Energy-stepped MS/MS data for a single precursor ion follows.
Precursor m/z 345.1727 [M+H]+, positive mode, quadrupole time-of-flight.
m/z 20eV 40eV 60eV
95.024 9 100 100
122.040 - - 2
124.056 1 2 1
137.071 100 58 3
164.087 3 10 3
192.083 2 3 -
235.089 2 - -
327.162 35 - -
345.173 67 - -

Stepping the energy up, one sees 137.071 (C7H9N2O+) lose its lead to 95.024 (C4H3N2O+).
- What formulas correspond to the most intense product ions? 327.162 C18H20FN4O+, 137.071 C7H9N2O+, 95.024 C4H3N2O+
- Proposed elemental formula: C18H21FN4O2
- Best-matching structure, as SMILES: CC(C)n1cc(C(=O)NC2CCCN(c3ccccc3F)C2=O)cn1
- Library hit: N-[1-(2-fluorophenyl)-2-oxopiperidin-3-yl]-1-(propan-2-yl)-1H-pyrazole-4-carboxamide
